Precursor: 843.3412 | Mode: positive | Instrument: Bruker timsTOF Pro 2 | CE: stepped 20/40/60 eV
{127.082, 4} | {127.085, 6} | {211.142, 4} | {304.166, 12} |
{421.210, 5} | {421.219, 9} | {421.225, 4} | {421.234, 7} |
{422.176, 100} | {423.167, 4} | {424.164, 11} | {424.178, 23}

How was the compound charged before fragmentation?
[2M+H]+
Neutral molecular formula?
C20H25ClFN5O2
Give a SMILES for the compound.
NC1CCCOC1C1CCN(C(=O)c2nnn(-c3ccc(F)c(Cl)c3)c2C)CC1
Putative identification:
2-{1-[1-(3-chloro-4-fluorophenyl)-5-methyl-1H-1,2,3-triazole-4-carbonyl]piperidin-4-yl}oxan-3-amine
